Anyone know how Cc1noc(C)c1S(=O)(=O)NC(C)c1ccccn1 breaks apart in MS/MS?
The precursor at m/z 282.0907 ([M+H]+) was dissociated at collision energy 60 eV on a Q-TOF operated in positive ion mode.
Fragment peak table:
77.0389 | 12 C6H5+; 78.0339 | 100 C5H4N+
79.0544 | 4; 80.0494 | 4 C5H6N+
106.0654 | 77 C7H8N+
